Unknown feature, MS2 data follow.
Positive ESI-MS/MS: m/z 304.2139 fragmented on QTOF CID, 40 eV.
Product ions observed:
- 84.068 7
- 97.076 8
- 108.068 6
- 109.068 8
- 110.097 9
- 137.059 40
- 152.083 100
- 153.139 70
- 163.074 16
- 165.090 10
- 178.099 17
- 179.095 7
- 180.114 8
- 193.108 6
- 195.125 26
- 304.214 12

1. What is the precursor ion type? [M+H]+
2. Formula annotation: C16H25N5O
3. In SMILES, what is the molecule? COc1cncc(N2CCN(CC(C)(C)CCC#N)CC2)n1
